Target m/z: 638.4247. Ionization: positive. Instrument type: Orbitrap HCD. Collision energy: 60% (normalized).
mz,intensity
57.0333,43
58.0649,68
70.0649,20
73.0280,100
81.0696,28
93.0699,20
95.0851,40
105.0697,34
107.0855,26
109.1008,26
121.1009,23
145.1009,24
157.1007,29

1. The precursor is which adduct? [M+NH4]+
2. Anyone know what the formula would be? C35H56O9
3. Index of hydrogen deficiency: 8
4. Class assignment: Steroids and steroid derivatives / Steroidal glycosides
5. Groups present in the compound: alcohol; glycoside; steroid-type tetracycle
6. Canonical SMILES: CC1CC2OC3(OC2C(C)(C)O)C1C1(C)CCC24CC25CCC(OC2OCC(O)C(O)C2O)C(C)(C)C5CCC4C1(C)C3O
7. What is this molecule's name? Cimigenol 3-O-beta-D-xylopyranoside
